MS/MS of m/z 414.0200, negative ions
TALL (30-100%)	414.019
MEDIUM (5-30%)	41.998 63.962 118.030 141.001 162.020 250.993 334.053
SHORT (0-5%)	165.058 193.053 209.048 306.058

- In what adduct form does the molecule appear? [M-H]-
- What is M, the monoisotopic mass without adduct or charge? 415.0281
- Suggest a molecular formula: C20H14ClNO5S
- Main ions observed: 334.053 C19H12NO3S-; 250.993 C12H8ClO2S-; 141.001 C6H5O2S-
- What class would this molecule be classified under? Anilides
- Deduced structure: O=C(Nc1ccccc1C(=O)O)c1cc(S(=O)(=O)c2ccccc2)ccc1Cl
- Which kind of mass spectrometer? Orbitrap ID-X, MSn scans merged into one pseudo-MS2
- Energy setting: merged NCE 20/30/40/60
